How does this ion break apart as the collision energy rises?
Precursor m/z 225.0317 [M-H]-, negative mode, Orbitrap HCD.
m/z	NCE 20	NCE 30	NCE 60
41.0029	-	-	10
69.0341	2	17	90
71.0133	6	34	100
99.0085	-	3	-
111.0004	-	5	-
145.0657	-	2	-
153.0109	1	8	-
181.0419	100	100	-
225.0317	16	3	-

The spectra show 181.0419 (C10H10ClO-) as the strongest signal at low energy, with 71.0133 (C3H3O2-) taking its place at high energy.
FRAGMENTS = 181.0419 C10H10ClO-, 71.0133 C3H3O2-, 69.0341 C4H5O-, 41.0029 C2HO-
FORMULA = C11H11ClO3
SMILES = O=C(O)C1CC(O)(c2cccc(Cl)c2)C1
